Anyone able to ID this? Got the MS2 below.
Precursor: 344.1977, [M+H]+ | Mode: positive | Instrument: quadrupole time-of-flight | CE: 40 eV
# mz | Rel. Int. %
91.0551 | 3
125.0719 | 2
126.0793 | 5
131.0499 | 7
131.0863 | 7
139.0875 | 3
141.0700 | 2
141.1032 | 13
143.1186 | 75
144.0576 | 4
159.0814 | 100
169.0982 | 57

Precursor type [M+H]+; M(neutral) = 344.1977 - 1.0073 = 343.1904 Da.
Q: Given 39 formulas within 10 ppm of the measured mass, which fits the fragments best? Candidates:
C12H25N9OS +0.4 ppm, 99%
C19H25N3O3 +2.4 ppm, 99%
C13H26N7O2P +5.4 ppm, 99%
C12H22FN9O2 +6.9 ppm, 100%
C14H23F2N7O -8.1 ppm, 79%
Tied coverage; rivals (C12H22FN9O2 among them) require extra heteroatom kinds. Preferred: C19H25N3O3, +2.4 ppm, RDBE 9.
Main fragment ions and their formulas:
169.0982 C8H13N2O2+, loss of C11H13NO
159.0814 C11H11O+, loss of C8H15N3O2
143.1186 C7H15N2O+, loss of C12H11NO2
141.1032 C7H13N2O+, loss of C12H13NO2
139.0875 C7H11N2O+, loss of C12H15NO2
131.0863 C10H11+, loss of C9H15N3O3
131.0499 C9H7O+, loss of C10H19N3O2
126.0793 C6H10N2O+, loss of C13H16NO2
Annotation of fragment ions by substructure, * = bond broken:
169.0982 *C(=O)N1CCN2CCOCC2C1
159.0814 *C(C)c1oc2ccccc2c1C
143.1186 *N1CCN2CCOCC2C1
141.1032 *N1CCN2CCOCC2C1
Formula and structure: C19H25N3O3; Cc1c(C(C)NC(=O)N2CCN3CCOCC3C2)oc2ccccc12
Any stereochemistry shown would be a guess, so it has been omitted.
